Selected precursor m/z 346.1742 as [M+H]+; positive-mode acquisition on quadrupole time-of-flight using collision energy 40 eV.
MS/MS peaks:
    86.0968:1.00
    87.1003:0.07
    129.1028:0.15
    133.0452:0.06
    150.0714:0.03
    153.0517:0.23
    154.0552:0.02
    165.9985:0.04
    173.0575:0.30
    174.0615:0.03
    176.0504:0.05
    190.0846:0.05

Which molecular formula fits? C16H22F3N3O2. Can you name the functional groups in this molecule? amide, urea, benzene ring, trifluoromethyl. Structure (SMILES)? CC(C)CC(NC(N)=O)C(=O)NCCc1ccc(C(F)(F)F)cc1.
